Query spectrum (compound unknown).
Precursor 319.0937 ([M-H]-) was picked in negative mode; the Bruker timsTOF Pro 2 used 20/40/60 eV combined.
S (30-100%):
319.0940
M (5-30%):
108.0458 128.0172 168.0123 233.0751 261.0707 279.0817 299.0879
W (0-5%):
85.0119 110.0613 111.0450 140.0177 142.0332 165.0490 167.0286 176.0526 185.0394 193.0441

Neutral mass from [M-H]-: 319.0937 + 1.0073 = 320.1010 Da.
Mass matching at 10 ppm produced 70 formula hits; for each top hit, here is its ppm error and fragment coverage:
C13H18F2N2O3S +1.1 ppm, 92%
C8H19ClF2N6OS +3.8 ppm, 75%
C7H19F2N6O2PS +4.3 ppm, 90%
C9H17F4N4O2P -4.8 ppm, 84%
Coverage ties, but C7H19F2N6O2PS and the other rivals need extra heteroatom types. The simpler C13H18F2N2O3S is right (+1.1 ppm; RDBE 5).
Explaining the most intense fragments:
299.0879 C13H16FN2O3S-, loss of hydrogen fluoride (FH)
279.0817 C13H15N2O3S-, loss of F2H2
261.0707 C13H13N2O2S-, loss of F2H4O
233.0751 C12H13N2OS-, loss of CH4F2O2
168.0123 C7H6NO2S-, loss of C6H11F2NO
128.0172 C5H6NOS-, loss of C8H11F2NO2
108.0458 C6H6NO-, loss of C7H11F2NO2S
Result: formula C13H18F2N2O3S, SMILES Cc1sc(=O)n(CC(=O)NC2CCCC(F)(F)C2O)c1C
